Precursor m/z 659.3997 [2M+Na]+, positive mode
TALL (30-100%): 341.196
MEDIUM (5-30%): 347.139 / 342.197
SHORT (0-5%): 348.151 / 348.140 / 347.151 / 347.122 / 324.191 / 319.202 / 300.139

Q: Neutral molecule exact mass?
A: 318.2056
Q: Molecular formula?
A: C17H26N4O2
Q: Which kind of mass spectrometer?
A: Bruker timsTOF Pro 2
Q: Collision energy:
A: stepped 20/40/60 eV
Q: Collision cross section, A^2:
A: 257.9
